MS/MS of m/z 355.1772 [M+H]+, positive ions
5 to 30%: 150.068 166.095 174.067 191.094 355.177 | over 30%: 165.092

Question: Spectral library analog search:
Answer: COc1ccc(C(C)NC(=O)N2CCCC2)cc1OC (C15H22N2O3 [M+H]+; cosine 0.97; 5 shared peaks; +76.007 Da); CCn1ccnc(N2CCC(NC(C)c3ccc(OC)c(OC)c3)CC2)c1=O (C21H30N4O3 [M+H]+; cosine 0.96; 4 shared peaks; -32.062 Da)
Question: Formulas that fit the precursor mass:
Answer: C16H31FO3S2 (+0.2 ppm), C10H24FN8O3P (+1.8 ppm), C19H22N4O3 (+2.1 ppm); 51 CHNOPSFCl formulas within 10 ppm
Question: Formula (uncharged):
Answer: C19H22N4O3
Question: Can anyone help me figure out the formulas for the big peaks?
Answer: 191.094 C9H11N4O+; 174.067 C9H8N3O+; 165.092 C10H13O2+
Question: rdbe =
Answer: 11
Question: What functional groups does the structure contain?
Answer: amide, methoxy, benzene ring
Question: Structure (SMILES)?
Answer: CCn1nnc2cc(C(=O)NC(C)c3cc(OC)ccc3OC)ccc21
Question: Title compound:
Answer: N-[1-(2,5-dimethoxyphenyl)ethyl]-1-ethyl-1H-1,2,3-benzotriazole-5-carboxamide
Question: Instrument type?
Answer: Bruker timsTOF Pro 2
Question: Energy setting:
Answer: 20 eV
Question: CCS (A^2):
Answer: 267.0
